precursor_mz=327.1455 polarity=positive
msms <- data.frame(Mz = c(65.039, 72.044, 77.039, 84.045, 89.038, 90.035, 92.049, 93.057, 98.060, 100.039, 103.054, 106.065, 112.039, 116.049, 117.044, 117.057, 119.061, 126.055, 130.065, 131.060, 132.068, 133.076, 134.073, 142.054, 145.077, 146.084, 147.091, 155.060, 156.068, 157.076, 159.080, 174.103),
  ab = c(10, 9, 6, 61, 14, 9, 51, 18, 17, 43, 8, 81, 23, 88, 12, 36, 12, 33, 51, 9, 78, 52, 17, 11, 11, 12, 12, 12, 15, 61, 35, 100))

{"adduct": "[M+H]+", "neutral_mass": "326.1379", "candidate_formulas": "C16H26Cl2F2 (+0.8 ppm), C17H18N4O3 (+1.0 ppm), C15H23N2O4P (-4.0 ppm), C13H24ClFN2O4 (-8.1 ppm), C14H22N4O3S (-9.3 ppm); 47 CHNOPSFCl formulas within 10 ppm", "formula": "C17H18N4O3", "precursor_ion": "C17H19N4O3+", "fragments": "174.103 C10H12N3+; 157.076 C10H9N2+; 133.076 C8H9N2+; 132.068 C8H8N2+; 116.049 C8H6N+; 106.065 C7H8N+; 92.049 C6H6N+; 84.045 C4H6NO+", "name": "3-(2,5-dioxopyrrolidin-1-yl)-N-[3-(5-methyl-1H-pyrazol-1-yl)phenyl]propanamide", "smiles": "Cc1ccnn1-c1cccc(NC(=O)CCN2C(=O)CCC2=O)c1", "instrument": "Bruker timsTOF Pro 2", "collision_energy": "60 eV", "ccs": "171.6"}
